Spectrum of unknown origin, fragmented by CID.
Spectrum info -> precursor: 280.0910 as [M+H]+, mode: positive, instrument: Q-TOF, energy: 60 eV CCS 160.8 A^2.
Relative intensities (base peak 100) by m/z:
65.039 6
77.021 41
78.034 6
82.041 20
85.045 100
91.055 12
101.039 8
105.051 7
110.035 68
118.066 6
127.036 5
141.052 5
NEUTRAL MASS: 279.0831
PRECURSOR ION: C10H13F3N3O3+
FRAGMENTS: 110.035 C4H4N3O+, 105.051 C5H7F2+, 85.045 C5H6F+, 82.041 C3H4N3+, 78.034 C5H4N+, 77.021 C3H3F2+
FORMULA: C10H12F3N3O3
RDBE: 5
GROUPS: carboxylic acid, amide, pyrazole, trifluoromethyl
SMILES: CC(C)(CC(=O)Nc1cc(C(=O)O)[nH]n1)C(F)(F)F
